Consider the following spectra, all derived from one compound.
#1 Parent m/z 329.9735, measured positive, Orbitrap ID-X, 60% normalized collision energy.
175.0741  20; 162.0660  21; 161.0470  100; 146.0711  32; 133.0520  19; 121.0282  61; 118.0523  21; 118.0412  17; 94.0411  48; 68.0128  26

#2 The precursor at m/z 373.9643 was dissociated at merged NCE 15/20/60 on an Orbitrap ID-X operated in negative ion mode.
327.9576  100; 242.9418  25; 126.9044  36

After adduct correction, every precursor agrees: 328.9662 from 329.9735 as [M+H]+, 328.9661 from 373.9643 as [M+HCOO]-.
formula: C10H8IN3O2
fragments: from the [M+H]+ precursor, 175.0741 C9H9N3O+
smiles: Nc1nc(Oc2ccc(I)cc2)cc(=O)[nH]1
name: 2-amino-6-(4-iodophenoxy)-4-pyrimidinol
